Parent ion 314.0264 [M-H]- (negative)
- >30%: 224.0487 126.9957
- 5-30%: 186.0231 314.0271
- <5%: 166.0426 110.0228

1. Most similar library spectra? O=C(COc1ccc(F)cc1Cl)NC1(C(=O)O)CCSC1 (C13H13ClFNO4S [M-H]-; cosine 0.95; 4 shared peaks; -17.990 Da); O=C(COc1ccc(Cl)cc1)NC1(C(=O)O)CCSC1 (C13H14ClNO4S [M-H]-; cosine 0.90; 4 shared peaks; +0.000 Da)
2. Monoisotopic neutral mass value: 315.0332
3. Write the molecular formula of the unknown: C13H14ClNO4S
4. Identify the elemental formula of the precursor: C13H13ClNO4S-
5. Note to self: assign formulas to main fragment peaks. 224.0487 C11H11ClNO2-, 186.0231 C7H8NO3S-, 166.0426 C9H9ClN-, 126.9957 C6H4ClO-
6. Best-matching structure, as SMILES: O=C(COc1ccccc1Cl)NC1(C(=O)O)CCSC1
7. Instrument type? Bruker timsTOF Pro 2
8. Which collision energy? 20 eV
9. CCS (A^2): 171.5
